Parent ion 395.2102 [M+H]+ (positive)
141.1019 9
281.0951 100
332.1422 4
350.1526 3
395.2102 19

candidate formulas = C20H31N2O4P (+2.0 ppm), C19H30N4O3S (-2.4 ppm), C20H36Cl2O3 (-3.1 ppm); 33 CHNOPSFCl formulas within 5 ppm
formula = C19H30N4O3S
smiles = CNC1CCCN(C(=O)c2cc(S(=O)(=O)N(C)C)ccc2N2CCCC2)C1
instrument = Orbitrap ID-X
collision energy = 20% (normalized)
